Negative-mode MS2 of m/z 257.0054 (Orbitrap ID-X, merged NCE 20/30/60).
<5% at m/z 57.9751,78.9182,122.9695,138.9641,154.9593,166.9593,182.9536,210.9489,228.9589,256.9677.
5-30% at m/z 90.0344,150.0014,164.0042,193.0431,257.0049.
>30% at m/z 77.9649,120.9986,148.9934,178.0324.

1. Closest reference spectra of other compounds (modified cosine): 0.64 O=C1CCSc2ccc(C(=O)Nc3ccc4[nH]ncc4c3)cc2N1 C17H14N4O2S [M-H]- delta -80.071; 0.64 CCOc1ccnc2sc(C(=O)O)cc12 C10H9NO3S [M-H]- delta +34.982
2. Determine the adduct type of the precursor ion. [M-H]-
3. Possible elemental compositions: C11H9Cl2FN2 (0.0 ppm), C14H4F2O3 (-0.7 ppm), C8H12ClFO4S (-0.8 ppm), C9H10N2O3S2 (-2.4 ppm), C8H5F2N4O2P (+3.3 ppm); 22 CHNOPSFCl formulas within 5 ppm
4. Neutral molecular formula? C9H10N2O3S2
5. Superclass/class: Benzothiazoles
6. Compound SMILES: CCOc1ccc2nc(S(N)(=O)=O)sc2c1
7. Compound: ethoxzolamide
